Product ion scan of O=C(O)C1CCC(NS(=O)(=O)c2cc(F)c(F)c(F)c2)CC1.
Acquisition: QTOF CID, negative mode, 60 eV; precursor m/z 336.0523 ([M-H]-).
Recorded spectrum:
mz = [77.9656,106.0105,111.0060,127.0004,131.0116,146.0224,147.0068,209.9840];
rel = [0.153,0.143,0.290,0.101,0.516,1.000,0.383,0.263];
label = ["NO2S-","","","","C6H2F3-","","","C6H3F3NO2S-"]
